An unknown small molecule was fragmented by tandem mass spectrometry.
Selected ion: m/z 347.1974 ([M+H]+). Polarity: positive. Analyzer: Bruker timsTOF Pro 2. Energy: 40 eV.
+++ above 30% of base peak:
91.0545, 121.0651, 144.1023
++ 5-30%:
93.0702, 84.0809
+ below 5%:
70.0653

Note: [M+H]+ assumed; M = 347.1974 - 1.0073 = 346.1901 Da.
My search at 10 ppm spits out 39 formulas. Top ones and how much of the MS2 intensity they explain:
C12H26N8O2S +0.5 ppm, 100%
C16H27FN2O5 -0.8 ppm, 100%
C19H26N2O4 +2.5 ppm, 100%
Tie-break: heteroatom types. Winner C19H26N2O4 (+2.5 ppm, RDBE 8); runner-up C12H26N8O2S needs more element kinds.
Observed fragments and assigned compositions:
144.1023 C7H14NO2+, loss of C12H13NO2
121.0651 C8H9O+, loss of C11H18N2O3
93.0702 C7H9+, loss of C12H18N2O4
91.0545 C7H7+, loss of C12H20N2O4; benzyl/tropylium
84.0809 C5H10N+, loss of C14H17NO4
Structure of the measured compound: 1-[(2-methoxyphenyl)methoxy]-3-[2-(3-methyl-1,2-oxazol-5-yl)pyrrolidin-1-yl]propan-2-ol, C19H26N2O4, COc1ccccc1COCC(O)CN1CCCC1c1cc(C)no1.
This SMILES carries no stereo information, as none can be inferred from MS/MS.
